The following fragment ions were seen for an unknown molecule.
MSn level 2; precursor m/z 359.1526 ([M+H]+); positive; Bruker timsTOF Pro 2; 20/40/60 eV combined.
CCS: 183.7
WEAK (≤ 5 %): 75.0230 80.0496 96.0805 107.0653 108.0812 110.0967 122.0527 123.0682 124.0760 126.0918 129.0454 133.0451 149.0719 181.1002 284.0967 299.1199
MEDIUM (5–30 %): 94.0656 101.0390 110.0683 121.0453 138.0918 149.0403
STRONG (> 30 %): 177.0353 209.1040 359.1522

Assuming [M+H]+, what neutral mass results? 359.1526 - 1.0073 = 358.1453 Da.
Taking C18H19FN4O3 from the 78 candidates at 10 ppm (+3.4 ppm error, RDBE 11).
Product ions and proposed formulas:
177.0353 C10H6FO2+, loss of C8H14N4O
149.0403 C9H6FO+, loss of C9H14N4O2
133.0451 C9H6F+, loss of C9H14N4O3
122.0527 C8H7F+, loss of C10H13N4O3
121.0453 C8H6F+, loss of C10H14N4O3
101.0390 C8H5+, loss of C10H15FN4O3
94.0656 C6H8N+, loss of C12H12FN3O3
Interpreted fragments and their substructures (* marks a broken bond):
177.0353 *C(=O)c1oc2ccc(F)cc2c1C
149.0403 *c1oc2ccc(F)cc2c1C
Assigned: 4-[(3S,4S)-1-(5-fluoro-3-methyl-1-benzofuran-2-carbonyl)-4-methoxypyrrolidin-3-yl]-1-methyl-1H-1,2,3-triazole / C18H19FN4O3 / n1nn(C)cc1C1CN(C(=O)c2oc3ccc(F)cc3c2C)CC1OC
